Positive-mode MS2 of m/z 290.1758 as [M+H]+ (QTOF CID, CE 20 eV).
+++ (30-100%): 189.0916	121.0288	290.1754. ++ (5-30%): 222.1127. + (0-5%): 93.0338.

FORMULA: C17H23NO3
NAME: 3-[(3-methylbut-2-en-1-yl)oxy]-N-[(oxolan-3-yl)methyl]benzamide
SMILES: CC(C)=CCOc1cccc(C(=O)NCC2CCOC2)c1
